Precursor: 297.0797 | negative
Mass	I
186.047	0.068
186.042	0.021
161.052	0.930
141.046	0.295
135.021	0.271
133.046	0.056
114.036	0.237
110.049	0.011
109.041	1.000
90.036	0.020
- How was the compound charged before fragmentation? [M-H]-
- Candidate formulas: C17H15ClN2O (-1.1 ppm), C15H11FN4O2 (+1.3 ppm), C14H15FO6 (+5.7 ppm), C8H8F2N10O (+6.4 ppm), C12H17F3O3S (+6.5 ppm); 43 CHNOPSFCl formulas within 10 ppm
- Which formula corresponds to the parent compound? C15H11FN4O2
- How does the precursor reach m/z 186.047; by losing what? C5H5NO2
- Candidate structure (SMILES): O=C(Nc1ncccc1O)c1c[nH]nc1-c1ccccc1F
- Compound: 3-(2-fluorophenyl)-N-(3-hydroxypyridin-2-yl)-1H-pyrazole-4-carboxamide
- Instrument: Bruker timsTOF Pro 2
- CE: 60 eV
- CCS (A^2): 165.8
